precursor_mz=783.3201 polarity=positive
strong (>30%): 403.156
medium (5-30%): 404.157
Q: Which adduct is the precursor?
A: [2M+Na]+
Q: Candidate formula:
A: C21H21FN4O2
Q: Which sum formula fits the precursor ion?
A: C42H42F2N8NaO4+
Q: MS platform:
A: Bruker timsTOF Pro 2
Q: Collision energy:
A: 60 eV
Q: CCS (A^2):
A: 285.0
